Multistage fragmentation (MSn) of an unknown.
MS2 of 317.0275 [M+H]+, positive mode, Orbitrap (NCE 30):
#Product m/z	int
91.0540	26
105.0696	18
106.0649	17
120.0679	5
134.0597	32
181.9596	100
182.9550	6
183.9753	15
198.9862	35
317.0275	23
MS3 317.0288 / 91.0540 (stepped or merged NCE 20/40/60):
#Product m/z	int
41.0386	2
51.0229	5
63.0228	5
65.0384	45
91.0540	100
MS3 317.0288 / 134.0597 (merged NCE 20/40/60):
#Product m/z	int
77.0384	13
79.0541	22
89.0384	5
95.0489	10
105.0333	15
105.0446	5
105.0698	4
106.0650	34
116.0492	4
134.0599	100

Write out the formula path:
C15H14BrN2O+, minus C8H7BrN2O gives C7H7+
C15H14BrN2O+, minus C7H6BrN gives C8H8NO+
Question: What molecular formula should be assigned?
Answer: C15H13BrN2O
Question: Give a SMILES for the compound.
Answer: c1ccccc1CC(=O)NN=Cc1ccc(Br)cc1
